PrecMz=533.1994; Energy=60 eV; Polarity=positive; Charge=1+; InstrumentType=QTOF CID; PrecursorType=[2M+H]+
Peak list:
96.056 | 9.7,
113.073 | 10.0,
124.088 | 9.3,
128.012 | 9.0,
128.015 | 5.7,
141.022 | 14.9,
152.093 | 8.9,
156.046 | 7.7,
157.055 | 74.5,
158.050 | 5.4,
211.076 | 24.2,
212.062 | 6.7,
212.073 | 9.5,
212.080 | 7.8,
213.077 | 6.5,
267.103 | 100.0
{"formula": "C10H14N6OS", "smiles": "S(Cc1noc(CC)n1)c1nnc(N)n1C1CC1", "name": "4-cyclopropyl-5-{[(5-ethyl-1,2,4-oxadiazol-3-yl)methyl]sulfanyl}-4H-1,2,4-triazol-3-amine"}
